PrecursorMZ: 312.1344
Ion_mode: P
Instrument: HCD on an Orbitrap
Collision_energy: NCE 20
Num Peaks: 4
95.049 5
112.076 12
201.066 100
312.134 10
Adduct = [M+H]+
Formula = C17H17N3O3
Fragments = 201.066 C11H9N2O2+, 112.076 C6H10NO+, 95.049 C6H7O+
Smiles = c12ccccc1[nH]c(CCC(=O)NCCc1ccco1)nc2=O
